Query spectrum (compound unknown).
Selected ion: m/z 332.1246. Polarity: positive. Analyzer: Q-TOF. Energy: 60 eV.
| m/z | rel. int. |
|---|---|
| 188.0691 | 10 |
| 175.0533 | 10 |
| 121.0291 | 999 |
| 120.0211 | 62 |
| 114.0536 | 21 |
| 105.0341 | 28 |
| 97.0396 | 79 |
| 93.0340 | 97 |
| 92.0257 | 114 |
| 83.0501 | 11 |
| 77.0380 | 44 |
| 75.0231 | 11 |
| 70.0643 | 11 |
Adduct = [M+H]+
Formula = C16H17N3O5
Smiles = OC(=O)C1CCN(C(=O)c2ccccc2OCc2noc(C)n2)C1
